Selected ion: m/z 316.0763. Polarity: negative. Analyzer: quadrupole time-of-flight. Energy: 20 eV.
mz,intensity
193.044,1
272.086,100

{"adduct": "[M-H]-", "formula": "C15H15N3O3S", "smiles": "Cc1csc(C(NC(=O)c2cccc(C(=O)O)n2)C2CC2)n1"}
